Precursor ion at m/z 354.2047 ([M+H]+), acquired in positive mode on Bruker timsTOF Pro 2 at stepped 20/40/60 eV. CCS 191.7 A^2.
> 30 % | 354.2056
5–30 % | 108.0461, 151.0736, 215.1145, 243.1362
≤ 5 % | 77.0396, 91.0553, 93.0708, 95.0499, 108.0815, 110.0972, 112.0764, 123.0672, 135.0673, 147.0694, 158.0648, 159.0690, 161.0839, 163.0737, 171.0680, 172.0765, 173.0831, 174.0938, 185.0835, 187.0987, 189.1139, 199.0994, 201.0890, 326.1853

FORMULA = C18H23N7O
FRAGMENTS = 243.1362 C12H15N6+; 151.0736 C5H7N6+; 108.0461 C6H6NO+
SMILES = Cn1nnc2c(N3C4CCC3CC(NC(=O)C3CC35CC5)C4)ncnc21
